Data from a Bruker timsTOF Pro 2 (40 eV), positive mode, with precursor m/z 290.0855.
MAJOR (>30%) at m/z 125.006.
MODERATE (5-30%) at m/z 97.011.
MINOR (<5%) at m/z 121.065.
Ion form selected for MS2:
[M+H]+
Exact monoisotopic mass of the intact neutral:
289.0773
Formula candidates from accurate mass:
C9H14F3NO6 (+3.1 ppm), C15H15NO3S (+3.3 ppm), C13H12FN5S (-5.3 ppm), C10H15F4NO2S (+7.8 ppm); 37 CHNOPSFCl formulas within 10 ppm
Empirical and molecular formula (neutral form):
C15H15NO3S
Assign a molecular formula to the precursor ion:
C15H16NO3S+
Compound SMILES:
COC(=O)C(NC(=O)c1sccc1C)c1ccccc1
